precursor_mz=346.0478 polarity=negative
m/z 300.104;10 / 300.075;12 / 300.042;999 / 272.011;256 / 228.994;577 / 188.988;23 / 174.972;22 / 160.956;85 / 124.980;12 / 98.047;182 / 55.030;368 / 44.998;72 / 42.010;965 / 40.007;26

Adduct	[M+HCOO]-
Neutral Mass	301.0497
Candidate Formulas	C11H13Cl2N5O (-0.4 ppm), C10H12F4NO3P (+1.7 ppm), C16H12ClNO3 (-3.2 ppm), C9H17ClNO6P (+4.6 ppm), C11H9F2N3O5 (-4.7 ppm); 28 CHNOPSFCl formulas within 5 ppm
Formula	C11H13Cl2N5O
Neutral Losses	CH2O2 (formic acid from the adduct) to 300.042
Smiles	CCOc1c(Cl)cc(Cl)cc1CNc1nnnn1C
Instrument	Orbitrap ID-X, MSn scans merged into one pseudo-MS2
Collision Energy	stepped or merged NCE 15/20/40/60
